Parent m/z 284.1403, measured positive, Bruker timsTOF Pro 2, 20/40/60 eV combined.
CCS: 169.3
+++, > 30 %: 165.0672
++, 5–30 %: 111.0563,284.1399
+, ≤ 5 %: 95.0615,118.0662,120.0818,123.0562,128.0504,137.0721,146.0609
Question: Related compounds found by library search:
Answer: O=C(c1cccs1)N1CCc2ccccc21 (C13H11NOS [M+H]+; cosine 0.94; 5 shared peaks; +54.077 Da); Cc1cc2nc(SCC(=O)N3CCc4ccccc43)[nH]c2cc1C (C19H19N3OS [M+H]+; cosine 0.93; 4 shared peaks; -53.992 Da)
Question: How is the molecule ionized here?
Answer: [M+H]+
Question: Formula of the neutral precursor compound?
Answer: C16H17N3O2
Question: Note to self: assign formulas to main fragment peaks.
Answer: 165.0672 C8H9N2O2+, 120.0818 C8H10N+, 111.0563 C5H7N2O+
Question: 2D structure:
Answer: O=C(CCc1nnc(C2CC2)o1)N1CCc2ccccc21
